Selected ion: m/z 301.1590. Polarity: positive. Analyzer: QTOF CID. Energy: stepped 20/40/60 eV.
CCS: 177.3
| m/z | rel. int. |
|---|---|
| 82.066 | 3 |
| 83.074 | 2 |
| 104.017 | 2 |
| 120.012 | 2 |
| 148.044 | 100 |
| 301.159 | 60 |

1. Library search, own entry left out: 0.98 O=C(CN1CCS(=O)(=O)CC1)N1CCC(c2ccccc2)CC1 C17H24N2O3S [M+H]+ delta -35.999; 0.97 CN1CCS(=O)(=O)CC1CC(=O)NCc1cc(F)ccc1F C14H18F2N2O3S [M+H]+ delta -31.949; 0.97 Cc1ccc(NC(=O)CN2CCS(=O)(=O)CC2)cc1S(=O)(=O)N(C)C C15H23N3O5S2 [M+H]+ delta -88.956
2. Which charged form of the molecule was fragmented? [M+H]+
3. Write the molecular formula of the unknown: C14H24N2O3S
4. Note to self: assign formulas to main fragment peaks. 148.044 C5H10NO2S+
5. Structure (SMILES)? S1(=O)(=O)CCN(CC(=O)N2CCC3(CCC3)CC2)CC1
6. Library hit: 4-(2-{7-azaspiro[3.5]nonan-7-yl}-2-oxoethyl)-1lambda6-thiomorpholine-1,1-dione
